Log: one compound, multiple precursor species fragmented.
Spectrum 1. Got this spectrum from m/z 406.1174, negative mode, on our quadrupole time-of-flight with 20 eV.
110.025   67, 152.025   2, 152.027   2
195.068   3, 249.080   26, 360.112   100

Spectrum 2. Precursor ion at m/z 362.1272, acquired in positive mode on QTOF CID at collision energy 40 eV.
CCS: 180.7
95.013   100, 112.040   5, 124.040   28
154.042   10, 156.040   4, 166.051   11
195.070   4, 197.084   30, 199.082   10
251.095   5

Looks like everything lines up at 361.1192 from 406.1174 as [M+HCOO]-, 361.1199 from 362.1272 as [M+H]+ neutral.
Based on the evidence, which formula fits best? C18H20ClN3O3
Formula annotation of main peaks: from the [M+H]+ precursor, 197.084 C10H14ClN2+, 166.051 C8H8NO3+, 154.042 C8H9ClN+, 124.040 C6H6NO2+, 95.013 C5H3O2+
Proposed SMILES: N1(C(=O)CCNC(=O)c2ccoc2)CCN(c2ccc(Cl)cc2)CC1
